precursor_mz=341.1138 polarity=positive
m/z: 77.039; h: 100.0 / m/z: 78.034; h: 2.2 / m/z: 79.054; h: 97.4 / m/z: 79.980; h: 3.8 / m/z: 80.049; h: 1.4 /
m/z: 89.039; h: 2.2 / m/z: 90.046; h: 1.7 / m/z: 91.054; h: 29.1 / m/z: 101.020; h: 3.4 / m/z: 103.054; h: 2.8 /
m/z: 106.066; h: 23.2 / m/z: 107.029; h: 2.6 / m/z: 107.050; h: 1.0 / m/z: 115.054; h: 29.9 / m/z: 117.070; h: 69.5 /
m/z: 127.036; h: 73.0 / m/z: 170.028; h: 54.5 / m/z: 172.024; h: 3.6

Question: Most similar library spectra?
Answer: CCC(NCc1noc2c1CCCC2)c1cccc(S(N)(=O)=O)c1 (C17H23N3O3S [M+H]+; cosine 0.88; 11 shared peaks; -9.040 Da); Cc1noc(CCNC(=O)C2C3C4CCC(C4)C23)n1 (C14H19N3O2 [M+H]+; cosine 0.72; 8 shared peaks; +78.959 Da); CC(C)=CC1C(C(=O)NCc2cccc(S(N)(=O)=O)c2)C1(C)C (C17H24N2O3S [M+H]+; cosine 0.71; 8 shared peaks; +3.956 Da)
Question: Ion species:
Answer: [M+H]+
Question: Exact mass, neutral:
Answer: 340.1057
Question: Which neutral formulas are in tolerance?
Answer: C13H19F3N2O3S (-1.0 ppm), C16H18F2N2O2S (+2.4 ppm), C9H21ClF3N4O2P (+6.6 ppm); 86 CHNOPSFCl formulas within 10 ppm
Question: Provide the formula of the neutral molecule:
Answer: C16H18F2N2O2S
Question: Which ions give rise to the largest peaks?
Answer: 170.028 C7H8NO2S+, 127.036 C7H5F2+, 117.070 C9H9+, 115.054 C9H7+, 106.066 C7H8N+, 91.054 C7H7+, 79.054 C6H7+, 77.039 C6H5+
Question: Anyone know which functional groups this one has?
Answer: secondary amine; sulfonamide; benzene ring; aryl fluoride
Question: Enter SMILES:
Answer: CCC(NCc1cc(F)ccc1F)c1cccc(S(N)(=O)=O)c1
Question: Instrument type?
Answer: Bruker timsTOF Pro 2
Question: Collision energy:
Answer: 60 eV
Question: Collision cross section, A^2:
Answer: 178.7
